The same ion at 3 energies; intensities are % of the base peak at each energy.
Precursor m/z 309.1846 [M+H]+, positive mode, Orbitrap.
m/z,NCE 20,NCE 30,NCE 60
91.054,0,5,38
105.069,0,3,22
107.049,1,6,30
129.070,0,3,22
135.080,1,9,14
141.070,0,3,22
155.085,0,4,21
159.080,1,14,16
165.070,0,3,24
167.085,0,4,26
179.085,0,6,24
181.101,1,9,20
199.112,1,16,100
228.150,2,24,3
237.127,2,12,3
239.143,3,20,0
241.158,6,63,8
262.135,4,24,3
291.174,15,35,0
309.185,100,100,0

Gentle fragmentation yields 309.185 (C21H25O2+) as the main ion, while stronger fragmentation makes 199.112 (C14H15O+) the main ion.
FRAGMENTS	291.174 C21H23O+; 262.135 C19H18O+; 241.158 C17H21O+; 239.143 C17H19O+; 237.127 C17H17O+; 228.150 C16H20O+; 199.112 C14H15O+; 181.101 C14H13+
FORMULA	C21H24O2
SMILES	C#CC1(O)CCC2C3CCC4=CC(=O)CCC4=C3C=CC21CC
NAME	Gestrinone
